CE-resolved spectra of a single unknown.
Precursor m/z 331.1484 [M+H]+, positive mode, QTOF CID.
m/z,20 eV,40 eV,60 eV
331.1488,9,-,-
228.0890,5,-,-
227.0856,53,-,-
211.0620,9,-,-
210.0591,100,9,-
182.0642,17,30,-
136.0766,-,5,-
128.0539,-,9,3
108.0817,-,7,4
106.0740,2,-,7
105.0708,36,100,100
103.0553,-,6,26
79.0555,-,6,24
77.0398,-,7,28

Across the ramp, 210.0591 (C10H12NO2S+) is the base peak at the low end and 105.0708 (C8H9+) at the high end.
FRAGMENTS: 210.0591 C10H12NO2S+; 182.0642 C9H12NOS+; 105.0708 C8H9+; 103.0553 C8H7+; 79.0555 C6H7+; 77.0398 C6H5+
FORMULA: C18H22N2O2S
SMILES: c12onc(CSCC(=O)NC(C)c3ccccc3)c1CCCC2
